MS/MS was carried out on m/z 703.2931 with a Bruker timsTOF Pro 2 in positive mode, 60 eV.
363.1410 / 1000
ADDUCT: [2M+Na]+
FORMULA: C16H19F3N4O
